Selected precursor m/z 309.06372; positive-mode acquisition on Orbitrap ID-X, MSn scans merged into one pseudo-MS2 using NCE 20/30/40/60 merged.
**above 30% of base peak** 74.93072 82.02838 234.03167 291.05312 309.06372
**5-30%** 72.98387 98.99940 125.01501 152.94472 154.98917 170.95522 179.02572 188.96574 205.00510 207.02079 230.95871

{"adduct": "[M+H]+", "formula": "C14H13ClN2O4", "smiles": "O=C(C)c1cc(Cl)ccc1Oc1cc(=O)n(C)c(=O)n1C", "name": "6-(2-acetyl-4-chlorophenoxy)-1,3-dimethyl-2,4(1H,3H)-pyrimidinedione"}
